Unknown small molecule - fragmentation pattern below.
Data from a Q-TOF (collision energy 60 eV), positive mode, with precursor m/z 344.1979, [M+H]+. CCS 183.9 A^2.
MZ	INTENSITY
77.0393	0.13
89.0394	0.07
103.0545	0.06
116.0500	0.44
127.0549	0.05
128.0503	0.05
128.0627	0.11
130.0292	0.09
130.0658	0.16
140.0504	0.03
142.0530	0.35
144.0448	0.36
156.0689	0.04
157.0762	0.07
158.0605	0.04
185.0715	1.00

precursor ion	C19H26N3O3+
diagnostic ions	77.0393 = phenyl
formula	C19H25N3O3
smiles	COCC1CN(C(=O)c2cn(C)nc2-c2ccccc2)CC(C)(C)O1
name	6-(methoxymethyl)-2,2-dimethyl-4-(1-methyl-3-phenyl-1H-pyrazole-4-carbonyl)morpholine
